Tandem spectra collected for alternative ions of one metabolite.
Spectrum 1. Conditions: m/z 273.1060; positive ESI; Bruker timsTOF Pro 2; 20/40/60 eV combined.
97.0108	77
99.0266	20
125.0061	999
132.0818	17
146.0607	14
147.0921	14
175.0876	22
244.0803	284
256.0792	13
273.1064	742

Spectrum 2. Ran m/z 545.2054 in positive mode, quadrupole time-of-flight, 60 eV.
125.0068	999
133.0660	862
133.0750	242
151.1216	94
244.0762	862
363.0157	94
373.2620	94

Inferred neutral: 272.0987 from 273.1060 as [M+H]+; 272.0991 from 545.2054 as [2M+H]+
FORMULA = C15H16N2OS
FRAGMENTS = from the [M+H]+ precursor, 244.0803 C14H14NOS+, 125.0061 C6H5OS+, 97.0108 C5H5S+
SMILES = O=C(Nc1ccc2c(c1)CNCC2)c1sccc1C
